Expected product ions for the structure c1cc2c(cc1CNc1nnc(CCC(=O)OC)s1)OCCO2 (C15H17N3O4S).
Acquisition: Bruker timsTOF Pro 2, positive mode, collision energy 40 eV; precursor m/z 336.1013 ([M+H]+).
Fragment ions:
S (>30%): [149.0603 [C9H9O2+]]
M (5-30%): [123.0445 [C7H7O2+] 121.0653 [C8H9O+]]
W (<5%): [105.0335 [C7H5O+] 93.0699 [C7H9+] 77.0389 [C6H5+]]
